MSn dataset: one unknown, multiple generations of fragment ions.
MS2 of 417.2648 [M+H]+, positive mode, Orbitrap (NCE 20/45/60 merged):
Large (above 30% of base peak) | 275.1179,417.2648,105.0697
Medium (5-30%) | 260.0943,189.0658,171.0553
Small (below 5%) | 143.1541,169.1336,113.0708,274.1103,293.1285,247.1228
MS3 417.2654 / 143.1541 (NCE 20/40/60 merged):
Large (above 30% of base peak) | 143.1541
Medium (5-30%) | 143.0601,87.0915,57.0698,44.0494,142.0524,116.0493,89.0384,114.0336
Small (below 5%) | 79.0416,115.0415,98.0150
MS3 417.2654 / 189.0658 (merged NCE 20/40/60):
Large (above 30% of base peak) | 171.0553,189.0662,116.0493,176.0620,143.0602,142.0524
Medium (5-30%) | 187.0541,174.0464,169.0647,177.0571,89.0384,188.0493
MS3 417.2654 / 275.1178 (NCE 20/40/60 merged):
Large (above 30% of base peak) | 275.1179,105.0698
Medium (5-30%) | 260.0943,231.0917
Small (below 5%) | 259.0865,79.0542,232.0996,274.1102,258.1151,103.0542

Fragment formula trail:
C26H33N4O+, minus C18H14N2O gives C8H19N2+
C26H33N4O+, minus C8H18N2 gives C18H15N2O+
Formula: C26H32N4O
Smiles: Cc1ccccc1Cn1cc(-c2ccncc2)cc1C(=O)N1CCN(CC(C)C)CC1
Name: 1-{1-[(2-METHYLPHENYL)METHYL]-4-(PYRIDIN-4-YL)-1H-PYRROLE-2-CARBONYL}-4-(2-METHYLPROPYL)PIPERAZINE
